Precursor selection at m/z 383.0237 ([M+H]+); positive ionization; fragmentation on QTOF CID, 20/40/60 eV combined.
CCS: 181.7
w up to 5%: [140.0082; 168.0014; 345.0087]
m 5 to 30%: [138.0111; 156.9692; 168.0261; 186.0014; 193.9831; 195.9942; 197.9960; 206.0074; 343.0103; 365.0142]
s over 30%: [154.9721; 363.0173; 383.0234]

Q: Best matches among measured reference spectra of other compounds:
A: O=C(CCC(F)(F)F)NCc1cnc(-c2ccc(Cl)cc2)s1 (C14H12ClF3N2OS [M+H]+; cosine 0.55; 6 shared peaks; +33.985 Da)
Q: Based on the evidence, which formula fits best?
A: C17H10ClF3N2OS
Q: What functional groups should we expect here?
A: amide; benzene ring; thiazole; trifluoromethyl; aryl chloride
Q: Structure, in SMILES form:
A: O=C(Nc1ccccc1C(F)(F)F)c1cnc(-c2ccccc2Cl)s1
Q: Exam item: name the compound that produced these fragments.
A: 2-(2-chlorophenyl)-N-[2-(trifluoromethyl)phenyl]-1,3-thiazole-5-carboxamide
